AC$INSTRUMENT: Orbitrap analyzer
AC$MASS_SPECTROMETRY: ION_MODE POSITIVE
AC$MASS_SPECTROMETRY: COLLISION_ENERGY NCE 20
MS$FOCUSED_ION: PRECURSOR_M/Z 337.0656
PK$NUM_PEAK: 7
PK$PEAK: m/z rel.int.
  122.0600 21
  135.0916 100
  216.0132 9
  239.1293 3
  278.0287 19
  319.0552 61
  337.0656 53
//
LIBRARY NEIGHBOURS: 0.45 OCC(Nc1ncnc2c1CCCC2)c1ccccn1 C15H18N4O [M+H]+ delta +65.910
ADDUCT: [M+H]+
FORMULA: C14H17BrN4O
SMILES: Cc1nc(C)c(Br)c(N(C)CC(O)c2cccnc2)n1
